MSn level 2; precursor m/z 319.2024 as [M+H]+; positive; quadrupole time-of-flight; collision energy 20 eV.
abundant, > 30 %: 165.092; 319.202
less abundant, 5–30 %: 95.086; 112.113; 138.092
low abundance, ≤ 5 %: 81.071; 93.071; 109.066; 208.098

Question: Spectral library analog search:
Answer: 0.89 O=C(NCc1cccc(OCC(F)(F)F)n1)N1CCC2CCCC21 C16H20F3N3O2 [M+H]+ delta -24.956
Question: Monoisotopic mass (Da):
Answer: 318.1943
Question: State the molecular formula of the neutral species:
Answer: C18H26N2O3
Question: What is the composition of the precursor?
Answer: C18H27N2O3+
Question: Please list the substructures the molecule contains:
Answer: methoxy; urea; benzene ring; pyrrolidine
Question: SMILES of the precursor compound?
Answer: COc1ccc(CCNC(=O)N2CCC3(CCC3)C2)c(OC)c1
Question: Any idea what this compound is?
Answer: N-[2-(2,4-dimethoxyphenyl)ethyl]-6-azaspiro[3.4]octane-6-carboxamide
